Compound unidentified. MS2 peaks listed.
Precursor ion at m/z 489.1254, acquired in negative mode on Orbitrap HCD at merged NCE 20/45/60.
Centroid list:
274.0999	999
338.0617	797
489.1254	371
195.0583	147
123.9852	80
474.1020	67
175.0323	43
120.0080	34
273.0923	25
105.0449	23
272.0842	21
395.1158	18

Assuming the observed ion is [M-H]-, M is 489.1254 + 1.0073 = 490.1327 Da.
Mass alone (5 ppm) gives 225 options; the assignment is C22H26N4O5S2, error -3.6 ppm, RDBE 12.
How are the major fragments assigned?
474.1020 C21H22N4O5S2-, loss of a methyl radical (CH3)
195.0583 C9H11N2OS-, loss of C13H14N2O4S
123.9852 C5H2NOS-, loss of C17H23N3O4S
Structural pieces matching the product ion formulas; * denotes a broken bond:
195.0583 *c1nc(C)c(C(=O)N2CCCC2)s1
123.9852 *C(=O)c1sc(*)nc1C
Hence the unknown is COc1ccc(NS(=O)(=O)c2cc(-c3nc(C)c(C(=O)N4CCCC4)s3)n(C)c2)c(OC)c1, corresponding to C22H26N4O5S2.
